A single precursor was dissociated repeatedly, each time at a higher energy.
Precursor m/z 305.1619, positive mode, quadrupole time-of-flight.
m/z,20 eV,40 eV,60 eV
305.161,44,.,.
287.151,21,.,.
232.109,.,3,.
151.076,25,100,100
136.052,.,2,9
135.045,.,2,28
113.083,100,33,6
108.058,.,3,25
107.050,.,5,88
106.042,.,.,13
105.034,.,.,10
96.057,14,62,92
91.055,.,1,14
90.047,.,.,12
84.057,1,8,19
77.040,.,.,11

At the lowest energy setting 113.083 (C4H9N4+) is the base peak; at the highest, 151.076 (C9H11O2+) is.
adduct	[M+H]+
formula	C15H20N4O3
smiles	COc1ccc(CCC(=O)NCc2n[nH]c(C)n2)cc1OC
